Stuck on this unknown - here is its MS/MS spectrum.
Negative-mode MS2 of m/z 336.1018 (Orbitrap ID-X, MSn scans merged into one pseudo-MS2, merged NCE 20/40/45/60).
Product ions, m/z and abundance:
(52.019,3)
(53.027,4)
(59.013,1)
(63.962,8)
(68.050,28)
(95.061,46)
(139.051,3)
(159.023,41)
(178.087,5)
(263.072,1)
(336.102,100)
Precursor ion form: [M-H]-
What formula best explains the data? C15H19N3O4S
Compound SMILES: Cc1cnn(C)c1S(=O)(=O)Nc1ccc(CCCC(=O)O)cc1
